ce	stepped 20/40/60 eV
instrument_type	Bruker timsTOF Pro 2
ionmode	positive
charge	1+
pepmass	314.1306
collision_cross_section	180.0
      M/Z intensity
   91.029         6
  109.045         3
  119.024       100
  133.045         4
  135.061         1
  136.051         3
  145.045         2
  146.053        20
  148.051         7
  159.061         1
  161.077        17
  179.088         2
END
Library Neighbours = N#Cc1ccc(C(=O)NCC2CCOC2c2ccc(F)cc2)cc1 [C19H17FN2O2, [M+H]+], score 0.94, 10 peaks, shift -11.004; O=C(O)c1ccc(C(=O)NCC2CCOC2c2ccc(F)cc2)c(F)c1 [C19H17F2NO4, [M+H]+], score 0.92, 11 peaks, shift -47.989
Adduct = [M+H]+
Candidate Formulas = C11H22Cl2FN5 (-1.0 ppm), C17H16FN3O2 (+2.1 ppm), C13H25Cl2NO3 (+6.9 ppm); 35 CHNOPSFCl formulas within 10 ppm
Formula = C17H16FN3O2
Smiles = N#Cc1cc(C(=O)NCC2CCOC2c2ccc(F)cc2)c[nH]1
